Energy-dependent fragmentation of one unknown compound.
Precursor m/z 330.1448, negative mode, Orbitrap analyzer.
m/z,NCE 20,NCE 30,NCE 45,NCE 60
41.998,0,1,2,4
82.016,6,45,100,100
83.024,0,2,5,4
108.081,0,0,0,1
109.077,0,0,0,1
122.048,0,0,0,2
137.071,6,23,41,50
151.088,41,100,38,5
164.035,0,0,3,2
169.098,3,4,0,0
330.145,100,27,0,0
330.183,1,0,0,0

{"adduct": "[M-H]-", "fragments": "151.088 C8H11N2O-", "formula": "C17H21N3O4", "smiles": "O=c1cc(C(C)C)ncn1CC(=O)Nc1cc(OC)cc(OC)c1"}
